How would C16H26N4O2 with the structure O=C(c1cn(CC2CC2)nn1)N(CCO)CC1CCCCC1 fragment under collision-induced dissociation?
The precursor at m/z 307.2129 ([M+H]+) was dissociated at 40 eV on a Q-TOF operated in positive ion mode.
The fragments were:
93.0707 (335), 94.0660 (439), 95.0863 (708), 97.1022 (703), 112.0395 (378), 129.0664 (986), 140.1443 (902), 141.0670 (679), 150.0667 (999), 154.1235 (383), 156.1391 (389), 180.1385 (383)
